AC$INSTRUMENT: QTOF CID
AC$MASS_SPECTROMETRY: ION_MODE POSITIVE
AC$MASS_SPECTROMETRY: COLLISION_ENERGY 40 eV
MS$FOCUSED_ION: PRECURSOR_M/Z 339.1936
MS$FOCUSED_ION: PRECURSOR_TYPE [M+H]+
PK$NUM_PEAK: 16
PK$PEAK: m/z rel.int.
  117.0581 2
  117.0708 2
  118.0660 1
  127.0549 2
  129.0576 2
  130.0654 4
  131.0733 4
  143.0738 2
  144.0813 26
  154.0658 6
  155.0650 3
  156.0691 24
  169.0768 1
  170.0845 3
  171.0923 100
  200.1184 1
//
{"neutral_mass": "338.1855", "precursor_ion": "C18H23N6O+", "fragments": "171.0923 C11H11N2+, 156.0691 C10H8N2+, 154.0658 C11H8N+", "formula": "C18H22N6O", "rdbe": "11", "groups": "methoxy; tertiary amine; benzene ring; pyrrolidine; pyrazole", "name": "4-[(3S,4S)-4-methoxy-1-{[1-(2-methylphenyl)-1H-pyrazol-5-yl]methyl}pyrrolidin-3-yl]-1H-1,2,3-triazole", "smiles": "COC1CN(Cc2ccnn2-c2ccccc2C)CC1c1c[nH]nn1"}
